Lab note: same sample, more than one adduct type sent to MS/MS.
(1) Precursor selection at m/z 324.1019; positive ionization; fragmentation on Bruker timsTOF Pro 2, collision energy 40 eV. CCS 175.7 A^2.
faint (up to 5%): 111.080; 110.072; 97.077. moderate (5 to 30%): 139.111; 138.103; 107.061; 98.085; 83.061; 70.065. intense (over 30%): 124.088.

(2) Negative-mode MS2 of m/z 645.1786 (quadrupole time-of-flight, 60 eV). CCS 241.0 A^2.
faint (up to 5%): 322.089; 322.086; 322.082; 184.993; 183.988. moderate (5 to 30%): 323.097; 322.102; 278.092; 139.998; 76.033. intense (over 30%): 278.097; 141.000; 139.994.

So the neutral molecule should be 323.0946 from 324.1019 as [M+H]+; 323.0929 from 645.1786 as [2M-H]-.
What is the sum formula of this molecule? C14H17N3O4S
Top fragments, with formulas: from the [M+H]+ precursor, 138.103 C7H12N3+, 124.088 C6H10N3+, 107.061 C6H7N2+, 97.077 C5H9N2+
Structure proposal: CCn1nc(C)c(NS(=O)(=O)c2ccc(C(=O)O)cc2)c1C
Library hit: 4-[(1-ethyl-3,5-dimethyl-1H-pyrazol-4-yl)sulfamoyl]benzoic acid
